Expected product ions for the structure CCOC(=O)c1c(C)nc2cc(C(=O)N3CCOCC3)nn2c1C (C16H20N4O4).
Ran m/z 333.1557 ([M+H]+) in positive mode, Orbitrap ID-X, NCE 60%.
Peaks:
70.0283[5](C3H4NO+) 80.0491[3](C5H6N+) 120.0552[7] 123.0549[4] 141.0655[15] 162.0658[2](C8H8N3O+) 218.0563[15](C10H8N3O3+) 236.0668[100] 246.0876[2](C12H12N3O3+) 264.0982[20]
